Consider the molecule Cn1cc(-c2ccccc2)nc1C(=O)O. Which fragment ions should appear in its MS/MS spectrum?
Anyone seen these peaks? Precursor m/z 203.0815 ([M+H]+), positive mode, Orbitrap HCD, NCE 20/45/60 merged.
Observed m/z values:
103.0543	3
115.0418	4
116.0496	3
130.0652	5
142.0527	76
156.0683	3
157.0761	25
203.0817	100
